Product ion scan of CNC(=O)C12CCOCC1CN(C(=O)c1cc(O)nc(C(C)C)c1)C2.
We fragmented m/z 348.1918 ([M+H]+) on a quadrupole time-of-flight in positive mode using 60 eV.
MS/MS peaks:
mz <- c(67.055, 70.066, 77.039, 79.055, 81.071, 91.054, 93.058, 93.070, 94.065, 95.049, 108.081, 118.066, 121.052, 136.076, 137.084, 164.071)
intensity <- c(20, 20, 92, 17, 22, 100, 49, 82, 21, 11, 67, 13, 13, 71, 16, 24)
ann <- c("C5H7+", "C4H8N+", "C6H5+", "C6H7+", "C6H9+", "C7H7+", "C6H7N+", "C7H9+", "C6H8N+", "C6H7O+", "C7H10N+", "C8H8N+", "C7H7NO+", "C8H10NO+", "C8H11NO+", "C9H10NO2+")
